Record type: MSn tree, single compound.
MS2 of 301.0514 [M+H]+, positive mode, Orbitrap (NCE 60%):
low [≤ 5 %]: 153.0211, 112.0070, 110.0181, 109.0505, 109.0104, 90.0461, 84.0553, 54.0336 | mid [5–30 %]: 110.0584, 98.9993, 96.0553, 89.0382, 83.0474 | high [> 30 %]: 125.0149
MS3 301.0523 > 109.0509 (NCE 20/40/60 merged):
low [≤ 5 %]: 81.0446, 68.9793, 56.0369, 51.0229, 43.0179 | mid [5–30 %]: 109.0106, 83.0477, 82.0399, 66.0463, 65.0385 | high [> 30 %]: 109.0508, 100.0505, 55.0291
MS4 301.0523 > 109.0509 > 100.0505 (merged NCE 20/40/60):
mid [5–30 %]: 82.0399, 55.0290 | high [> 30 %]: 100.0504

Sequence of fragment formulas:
C11H14ClN4O2S+ -(C7H9ClO2S)-> C4H5N4+
FORMULA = C11H13ClN4O2S
SMILES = Cc1ccc(Cl)cc1S(=O)(=O)NCCc1ncn[nH]1
